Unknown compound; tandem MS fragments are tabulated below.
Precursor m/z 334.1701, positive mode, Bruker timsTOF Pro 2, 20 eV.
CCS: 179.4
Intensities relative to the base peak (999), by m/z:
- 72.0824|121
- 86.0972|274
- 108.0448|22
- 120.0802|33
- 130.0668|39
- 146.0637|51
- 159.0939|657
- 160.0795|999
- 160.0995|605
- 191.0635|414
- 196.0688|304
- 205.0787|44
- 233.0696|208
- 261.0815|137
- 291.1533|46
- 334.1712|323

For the [M+H]+ case the neutral comes to 334.1701 - 1.0073 = 333.1628 Da.
Q: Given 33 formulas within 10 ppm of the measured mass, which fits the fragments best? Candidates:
C16H23N5OS +1.5 ppm, 95%
C14H25FN3O3P +3.2 ppm, 92%
C13H21F2N5O3 +4.7 ppm, 86%
C16H20FN5O2 +8.2 ppm, 93%
Alternative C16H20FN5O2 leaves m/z 146.0637 unexplained; C16H23N5OS annotates it as C6H12NOS+.
Going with C16H23N5OS here - most fragments fit it, +1.5 ppm off, RDBE 8.
Annotated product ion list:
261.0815 C12H13N4OS+, loss of diethylamine (C4H11N)
160.0795 C7H14NOS+, loss of C9H10N4
146.0637 C6H12NOS+, loss of C10H12N4
86.0972 C5H12N+, loss of C11H12N4OS
72.0824 C4H10N+, loss of C12H14N4OS
Give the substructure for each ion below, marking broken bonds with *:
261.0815 *C(=O)CSCc1nnnn1-c1c(C)cccc1C
160.0795 *CSCC(=O)N(CC)CC
146.0637 *SCC(=O)N(CC)CC
72.0824 *N(CC)CC
Which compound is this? 2-({[1-(2,6-dimethylphenyl)-1H-1,2,3,4-tetrazol-5-yl]methyl}sulfanyl)-N,N-diethylacetamide, C16H23N5OS, SMILES c1(C)cccc(C)c1-n1nnnc1CSCC(=O)N(CC)CC.
